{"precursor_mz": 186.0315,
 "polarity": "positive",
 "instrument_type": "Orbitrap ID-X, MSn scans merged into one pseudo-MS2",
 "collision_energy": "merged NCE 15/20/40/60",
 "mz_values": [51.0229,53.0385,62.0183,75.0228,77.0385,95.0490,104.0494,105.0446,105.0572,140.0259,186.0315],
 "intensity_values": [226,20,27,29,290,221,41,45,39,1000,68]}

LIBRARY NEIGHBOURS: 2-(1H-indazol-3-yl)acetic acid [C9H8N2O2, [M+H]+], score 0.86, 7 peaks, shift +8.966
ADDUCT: [M+H]+
FORMULA: C8H8ClNO2
FRAGMENTS: 140.0259 C7H7ClN+, 105.0572 C7H7N+, 104.0494 C7H6N+, 77.0385 C6H5+
SMILES: O=C(O)CNc1ccccc1Cl
